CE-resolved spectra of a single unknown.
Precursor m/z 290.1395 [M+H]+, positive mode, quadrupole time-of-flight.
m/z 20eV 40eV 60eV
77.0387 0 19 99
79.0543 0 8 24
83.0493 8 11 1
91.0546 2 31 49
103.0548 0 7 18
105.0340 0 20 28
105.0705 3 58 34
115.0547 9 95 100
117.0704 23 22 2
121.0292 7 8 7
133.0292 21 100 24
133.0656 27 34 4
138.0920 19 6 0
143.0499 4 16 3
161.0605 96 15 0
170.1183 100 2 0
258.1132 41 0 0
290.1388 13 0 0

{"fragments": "258.1132 C15H16NO3+, 161.0605 C10H9O2+, 143.0499 C10H7O+, 133.0656 C9H9O+, 133.0292 C8H5O2+, 117.0704 C9H9+, 115.0547 C9H7+, 105.0705 C8H9+", "formula": "C16H19NO4", "name": "methyl 1-{[(2-cyclopropoxyphenyl)formamido]methyl}cyclopropane-1-carboxylate", "smiles": "O(c1ccccc1C(=O)NCC1(C(=O)OC)CC1)C1CC1"}
